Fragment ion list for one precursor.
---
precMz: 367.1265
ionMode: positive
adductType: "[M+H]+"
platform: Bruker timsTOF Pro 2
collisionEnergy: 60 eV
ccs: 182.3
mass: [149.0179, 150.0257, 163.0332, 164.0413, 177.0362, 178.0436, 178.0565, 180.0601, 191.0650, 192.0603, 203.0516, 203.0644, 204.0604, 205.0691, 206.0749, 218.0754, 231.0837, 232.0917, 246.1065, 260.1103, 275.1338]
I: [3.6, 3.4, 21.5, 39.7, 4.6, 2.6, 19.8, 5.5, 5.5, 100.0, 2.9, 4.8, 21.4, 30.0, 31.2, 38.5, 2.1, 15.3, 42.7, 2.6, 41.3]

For [M+H]+ the neutral molecule weighs 367.1265 - 1.0073 = 366.1192.
Elemental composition C16H22N4O2S2 (+2.2 ppm, RDBE 8), picked from 117 formulas within 10 ppm.
Breaking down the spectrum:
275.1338 C14H19N4S+, loss of C2H4O2S
246.1065 C13H16N3S+, loss of C3H7NO2S
232.0917 C12H14N3S+, loss of C4H9NO2S
218.0754 C11H12N3S+, loss of C5H11NO2S
206.0749 C10H12N3S+, loss of C6H11NO2S
204.0604 C10H10N3S+, loss of C6H13NO2S
192.0603 C9H10N3S+, loss of C7H13NO2S
164.0413 C8H8N2S+, loss of C8H15N2O2S
163.0332 C8H7N2S+, loss of C8H16N2O2S
These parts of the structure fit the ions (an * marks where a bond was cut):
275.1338 *CN(*)C1CCN(c2ncnc3sc(CC)cc23)CC1
246.1065 *C1CCN(c2ncnc3sc(CC)cc23)CC1
164.0413 *c1ncnc2sc(CC)cc12
163.0332 *c1ncnc2sc(CC)cc12
What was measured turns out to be CCc1cc2c(N3CCC(N4CCCS4(=O)=O)CC3)ncnc2s1, i.e. C16H22N4O2S2.
